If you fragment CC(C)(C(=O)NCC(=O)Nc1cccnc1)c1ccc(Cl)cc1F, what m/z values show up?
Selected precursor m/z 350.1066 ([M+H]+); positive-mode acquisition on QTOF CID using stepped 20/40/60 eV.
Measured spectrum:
350.1075[40]
256.0542[8]
228.0592[7]
171.0376[94]
152.0822[11]
143.0062[100]
107.0611[8]
95.0610[41]
